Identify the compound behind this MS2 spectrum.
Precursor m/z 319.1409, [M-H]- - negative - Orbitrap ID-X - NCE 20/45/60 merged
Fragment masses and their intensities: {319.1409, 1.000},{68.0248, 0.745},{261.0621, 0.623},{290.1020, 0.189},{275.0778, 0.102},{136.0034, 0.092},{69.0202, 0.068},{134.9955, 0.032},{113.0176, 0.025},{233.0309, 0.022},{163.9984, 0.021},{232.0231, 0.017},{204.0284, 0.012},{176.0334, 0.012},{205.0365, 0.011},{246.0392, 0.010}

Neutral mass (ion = [M-H]-): 319.1409 + 1.0073 = 320.1482 Da.
Filtering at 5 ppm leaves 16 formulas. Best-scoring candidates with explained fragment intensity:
C13H22F2N4OS -0.2 ppm, 97%
C15H20N4O4 -0.9 ppm, 99%
C10H21ClN8O2 +1.8 ppm, 89%
C9H21N8O3P +2.4 ppm, 87%
C8H17F5N8 -4.6 ppm, 87%
Parsimony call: C15H20N4O4 (-0.9 ppm, RDBE 8) beats C13H22F2N4OS, which covers the fragments equally but needs more heteroatom kinds.
Consistent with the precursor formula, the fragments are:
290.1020 C13H14N4O4-, loss of C2H5
275.0778 C12H11N4O4-, loss of C3H8
261.0621 C11H9N4O4-, loss of C4H10
68.0248 C2H2N3-, loss of C13H17NO4
Fragment-to-structure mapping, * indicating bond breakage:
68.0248 *n1cnnc1
The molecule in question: 3,4,5-triethoxy-N-(4H-1,2,4-triazol-4-yl)benzamide (C15H20N4O4), SMILES CCOc1cc(C(=O)Nn2cnnc2)cc(OCC)c1OCC.
